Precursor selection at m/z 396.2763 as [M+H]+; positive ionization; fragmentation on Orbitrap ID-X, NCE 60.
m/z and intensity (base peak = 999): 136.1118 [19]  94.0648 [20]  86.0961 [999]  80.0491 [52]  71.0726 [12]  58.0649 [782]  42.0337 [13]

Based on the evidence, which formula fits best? C23H33N5O. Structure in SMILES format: Cc1nc2cc(NC(=O)C(CC(C)C)n3cccc3)ccc2n1CCCN(C)C.
